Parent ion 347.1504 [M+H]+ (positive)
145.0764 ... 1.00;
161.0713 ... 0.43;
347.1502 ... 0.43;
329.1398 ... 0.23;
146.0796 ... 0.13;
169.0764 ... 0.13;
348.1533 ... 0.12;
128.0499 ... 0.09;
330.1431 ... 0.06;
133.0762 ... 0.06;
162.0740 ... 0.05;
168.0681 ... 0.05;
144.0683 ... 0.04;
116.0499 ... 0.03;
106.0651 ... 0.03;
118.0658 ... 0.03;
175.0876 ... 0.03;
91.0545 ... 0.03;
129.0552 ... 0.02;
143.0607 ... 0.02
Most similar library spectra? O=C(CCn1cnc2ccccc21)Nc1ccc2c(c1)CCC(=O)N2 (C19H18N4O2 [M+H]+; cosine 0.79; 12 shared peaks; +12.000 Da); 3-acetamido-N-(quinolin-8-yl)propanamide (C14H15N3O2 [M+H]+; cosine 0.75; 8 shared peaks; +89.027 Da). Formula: C20H18N4O2. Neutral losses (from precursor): H2O (water) to 329.1398. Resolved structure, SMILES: c12cccnc1c(NC(=O)CCc1c(C)[nH]c(=O)c(C#N)c1C)ccc2. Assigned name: 3-(5-cyano-2,4-dimethyl-6-oxo-1,6-dihydropyridin-3-yl)-N-(quinolin-8-yl)propanamide. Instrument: Bruker timsTOF Pro 2. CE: 20/40/60 eV combined. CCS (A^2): 174.3.
